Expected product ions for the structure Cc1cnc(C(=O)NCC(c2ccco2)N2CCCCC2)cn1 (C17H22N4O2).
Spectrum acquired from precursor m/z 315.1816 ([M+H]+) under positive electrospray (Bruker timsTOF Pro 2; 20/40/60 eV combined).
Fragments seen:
mz = np.array([66.034,81.034,86.097,93.045,109.052,121.040,185.073,202.098,212.083,213.080,230.093,315.182])
intensity = np.array([70,76,160,692,34,150,32,45,339,80,1000,89])
CCS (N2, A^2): 175.1
